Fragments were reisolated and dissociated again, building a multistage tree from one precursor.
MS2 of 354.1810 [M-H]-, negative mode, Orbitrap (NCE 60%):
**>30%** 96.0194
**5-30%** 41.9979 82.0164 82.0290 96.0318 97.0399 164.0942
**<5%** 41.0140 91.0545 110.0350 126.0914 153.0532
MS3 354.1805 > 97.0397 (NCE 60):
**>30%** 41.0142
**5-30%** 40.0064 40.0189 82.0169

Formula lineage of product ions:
C20H24N3O3- -(C16H19NO2)-> C4H5N2O-
Formula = C20H25N3O3
Smiles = Cc1cc(NC(=O)C(Cc2ccccc2)NC(=O)C2CCCCC2)no1
